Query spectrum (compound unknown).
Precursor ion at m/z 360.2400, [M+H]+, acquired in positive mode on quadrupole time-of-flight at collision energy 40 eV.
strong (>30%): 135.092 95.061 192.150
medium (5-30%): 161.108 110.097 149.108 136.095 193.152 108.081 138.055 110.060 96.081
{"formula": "C19H29N5O2", "smiles": "Cc1noc(C)c1CC(=O)N(C)CC1CCCN(C)C1c1cnn(C)c1"}
